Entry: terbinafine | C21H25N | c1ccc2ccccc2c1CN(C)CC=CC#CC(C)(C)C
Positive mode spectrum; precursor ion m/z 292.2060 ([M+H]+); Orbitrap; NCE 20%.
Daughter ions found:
141.0696, 100%
292.2068, 11%
93.0696, 11%
44.0494, 3%
170.0965, 3%
